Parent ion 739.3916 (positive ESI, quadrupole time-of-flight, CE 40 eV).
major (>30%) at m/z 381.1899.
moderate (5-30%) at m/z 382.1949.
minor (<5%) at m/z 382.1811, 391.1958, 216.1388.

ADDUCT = [2M+Na]+
FORMULA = C19H26N4O3
PRECURSOR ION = C38H52N8NaO6+
FRAGMENTS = 381.1899 C19H26N4NaO3+
SMILES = CC1(C)CN(C(=O)C2CC2(C)C)CC2(CN(C(=O)c3cnccn3)C2)O1
